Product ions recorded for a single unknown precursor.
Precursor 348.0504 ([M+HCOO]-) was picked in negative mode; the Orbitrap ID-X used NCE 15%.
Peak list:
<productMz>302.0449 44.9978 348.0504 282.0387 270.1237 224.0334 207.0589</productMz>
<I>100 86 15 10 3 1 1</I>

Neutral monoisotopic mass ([M+HCOO]-): 348.0504 - 44.9982 = 303.0522 Da
Elemental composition C10H11ClFN5O3 (-4.1 ppm, RDBE 7), picked from 32 formulas within 5 ppm.
Diagnostic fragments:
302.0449 C10H10ClFN5O3-, loss of formic acid from the adduct (CH2O2)
282.0387 C10H9ClN5O3-, loss of CH3FO2
Pretty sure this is Clofarabine, C10H11ClFN5O3, SMILES O1C(CO)C(O)C(F)C1n1cnc2c(N)nc(Cl)nc21.
